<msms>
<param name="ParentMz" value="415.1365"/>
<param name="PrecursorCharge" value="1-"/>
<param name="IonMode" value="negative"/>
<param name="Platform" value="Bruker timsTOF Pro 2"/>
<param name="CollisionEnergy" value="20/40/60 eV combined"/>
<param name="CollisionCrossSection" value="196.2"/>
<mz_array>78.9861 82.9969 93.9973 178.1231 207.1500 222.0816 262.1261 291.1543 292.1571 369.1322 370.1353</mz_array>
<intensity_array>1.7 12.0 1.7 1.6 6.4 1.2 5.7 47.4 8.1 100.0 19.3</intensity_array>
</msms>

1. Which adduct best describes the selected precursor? [M+HCOO]-
2. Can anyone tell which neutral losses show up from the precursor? CH2O2 (formic acid from the adduct) to 369.1322
3. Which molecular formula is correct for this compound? C17H26N2O3S2
4. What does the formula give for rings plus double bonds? 6
5. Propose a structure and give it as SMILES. CS(=O)(=O)N1CCCC(C(=O)NC(c2cccs2)C2CCCC2)C1
